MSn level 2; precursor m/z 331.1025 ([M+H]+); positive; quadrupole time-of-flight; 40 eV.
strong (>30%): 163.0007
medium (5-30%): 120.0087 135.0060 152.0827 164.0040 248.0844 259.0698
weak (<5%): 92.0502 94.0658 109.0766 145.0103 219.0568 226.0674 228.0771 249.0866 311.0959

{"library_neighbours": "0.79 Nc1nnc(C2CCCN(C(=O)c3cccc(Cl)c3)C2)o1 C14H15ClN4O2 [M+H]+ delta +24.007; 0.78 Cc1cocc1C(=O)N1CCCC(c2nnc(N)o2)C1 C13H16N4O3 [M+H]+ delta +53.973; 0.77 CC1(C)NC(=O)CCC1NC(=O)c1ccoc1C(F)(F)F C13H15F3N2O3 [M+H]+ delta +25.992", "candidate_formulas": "C11H18F3N2O4P (-1.2 ppm), C20H20Cl2 (+3.1 ppm), C13H13F3N4O3 (+3.8 ppm), C9H17F6N2O2P (+6.2 ppm); 74 CHNOPSFCl formulas within 10 ppm", "formula": "C13H13F3N4O3", "fragments": "311.0959 C13H13F2N4O3+; 163.0007 C6H2F3O2+; 135.0060 C5H2F3O+; 109.0766 C6H9N2+", "smiles": "Nc1nnc(C2CCCN(C(=O)c3ccoc3C(F)(F)F)C2)o1"}
